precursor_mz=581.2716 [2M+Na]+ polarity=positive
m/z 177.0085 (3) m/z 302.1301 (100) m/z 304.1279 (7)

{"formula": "C14H21N3OS", "fragments": "302.1301 C14H21N3NaOS+", "smiles": "CC(C1CC1)N(C(=O)NCCc1cscn1)C1CC1", "instrument": "Bruker timsTOF Pro 2", "collision_energy": "stepped 20/40/60 eV", "ccs": "235.0"}
